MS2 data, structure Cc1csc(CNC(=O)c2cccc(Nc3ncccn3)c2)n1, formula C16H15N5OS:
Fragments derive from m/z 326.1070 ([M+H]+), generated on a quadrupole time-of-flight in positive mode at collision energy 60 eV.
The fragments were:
strong (>30%): 170.0716
medium (5-30%): 92.0501 102.0344 116.0502 142.0533 143.0609 144.0591 169.0639
weak (<5%): 79.0299 98.0971 117.0474 130.0400
